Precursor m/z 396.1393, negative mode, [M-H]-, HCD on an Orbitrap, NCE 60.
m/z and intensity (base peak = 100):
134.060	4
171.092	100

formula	C21H23N3O3S
smiles	CC(=O)c1ccc(S(=O)(=O)NCCn2nc(C)c(-c3ccccc3)c2C)cc1
